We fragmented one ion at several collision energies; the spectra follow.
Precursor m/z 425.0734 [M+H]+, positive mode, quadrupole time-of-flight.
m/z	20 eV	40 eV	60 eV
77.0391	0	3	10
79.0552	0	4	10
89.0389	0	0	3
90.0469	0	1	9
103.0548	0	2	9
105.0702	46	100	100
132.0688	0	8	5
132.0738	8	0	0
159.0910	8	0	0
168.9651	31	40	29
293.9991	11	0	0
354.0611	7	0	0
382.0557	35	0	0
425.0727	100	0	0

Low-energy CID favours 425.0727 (C19H18BrN6O+), whereas high-energy CID favours 105.0702 (C8H9+).
{"formula": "C19H17BrN6O", "smiles": "Cc1ccc(Cc2nnn(Cc3nc(Cc4cccc(Br)c4)no3)n2)cc1", "name": "2-({3-[(3-bromophenyl)methyl]-1,2,4-oxadiazol-5-yl}methyl)-5-[(4-methylphenyl)methyl]-2H-1,2,3,4-tetrazole"}
